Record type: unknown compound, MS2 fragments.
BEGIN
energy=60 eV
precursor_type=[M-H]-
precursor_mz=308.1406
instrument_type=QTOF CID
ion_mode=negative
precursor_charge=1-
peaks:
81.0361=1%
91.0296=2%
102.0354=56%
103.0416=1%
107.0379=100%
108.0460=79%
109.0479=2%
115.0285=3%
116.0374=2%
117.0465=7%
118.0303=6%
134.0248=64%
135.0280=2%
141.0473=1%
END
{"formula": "C18H19N3O2", "smiles": "CCCOc1ccccc1NC(=O)CNc1ccc(C#N)cc1"}
